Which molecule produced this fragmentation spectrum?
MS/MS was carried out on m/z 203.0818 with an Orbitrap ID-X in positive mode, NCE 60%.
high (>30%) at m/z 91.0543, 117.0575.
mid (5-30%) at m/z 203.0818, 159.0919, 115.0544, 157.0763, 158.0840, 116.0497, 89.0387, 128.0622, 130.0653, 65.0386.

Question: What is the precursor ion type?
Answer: [M+H]+
Question: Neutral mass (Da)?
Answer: 202.0742
Question: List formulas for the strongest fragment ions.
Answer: 159.0919 C10H11N2+, 158.0840 C10H10N2+, 157.0763 C10H9N2+
Question: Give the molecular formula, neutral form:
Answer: C11H10N2O2
Question: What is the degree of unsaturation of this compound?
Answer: 8
Question: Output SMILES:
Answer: n1nc2ccc(C(=O)O)cc2c(C)c1C
